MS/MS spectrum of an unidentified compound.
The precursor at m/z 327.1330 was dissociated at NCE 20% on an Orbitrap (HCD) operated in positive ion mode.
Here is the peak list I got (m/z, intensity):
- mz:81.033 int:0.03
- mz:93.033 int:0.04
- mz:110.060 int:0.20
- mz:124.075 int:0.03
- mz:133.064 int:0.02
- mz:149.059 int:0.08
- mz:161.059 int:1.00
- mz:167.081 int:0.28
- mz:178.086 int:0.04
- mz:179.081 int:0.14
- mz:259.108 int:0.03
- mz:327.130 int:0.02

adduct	[M+H]+
formula	C18H18N2O4
groups	methoxy; urea; benzene ring; furan
smiles	COc1cccc(NC(=O)NCC(c2ccco2)c2ccco2)c1
